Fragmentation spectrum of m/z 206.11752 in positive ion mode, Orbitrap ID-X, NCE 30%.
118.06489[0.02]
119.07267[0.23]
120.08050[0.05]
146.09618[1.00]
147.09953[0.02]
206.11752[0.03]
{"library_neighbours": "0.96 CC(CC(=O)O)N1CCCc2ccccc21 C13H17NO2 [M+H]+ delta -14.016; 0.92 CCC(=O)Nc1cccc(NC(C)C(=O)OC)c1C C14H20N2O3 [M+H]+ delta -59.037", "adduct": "[M+H]+", "neutral_mass": "205.1103", "candidate_formulas": "C12H15NO2 (-0.2 ppm), C5H15N7S (-3.5 ppm), C7H16ClN5 (+4.0 ppm)", "formula": "C12H15NO2", "smiles": "CC(CC(=O)O)N1CCc2ccccc21"}
